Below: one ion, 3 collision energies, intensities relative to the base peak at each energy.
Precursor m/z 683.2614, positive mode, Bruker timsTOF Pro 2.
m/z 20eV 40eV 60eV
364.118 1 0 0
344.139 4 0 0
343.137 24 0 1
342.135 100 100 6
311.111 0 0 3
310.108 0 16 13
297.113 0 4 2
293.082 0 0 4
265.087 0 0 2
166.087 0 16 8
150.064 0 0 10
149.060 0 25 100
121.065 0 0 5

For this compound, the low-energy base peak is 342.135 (C19H20NO5+) and the high-energy base peak is 149.060 (C9H9O2+).
1. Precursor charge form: [2M+H]+
2. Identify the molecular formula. C19H19NO5
3. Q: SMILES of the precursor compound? COC(=O)c1ccc(CNC(=O)Cc2ccc3c(c2)OCCO3)cc1
4. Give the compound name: methyl 4-{[2-(2,3-dihydro-1,4-benzodioxin-6-yl)acetamido]methyl}benzoate
